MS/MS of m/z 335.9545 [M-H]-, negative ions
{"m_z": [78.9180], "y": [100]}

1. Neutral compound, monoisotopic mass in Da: 336.9620
2. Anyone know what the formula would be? C10H12BrNO5S
3. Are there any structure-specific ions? 78.9180 = bromide
4. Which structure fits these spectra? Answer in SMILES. c1c(C(=O)O)oc(Br)c1S(=O)(=O)N(CC)C1CC1
5. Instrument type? Bruker timsTOF Pro 2
6. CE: 20/40/60 eV combined
7. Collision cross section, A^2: 184.1
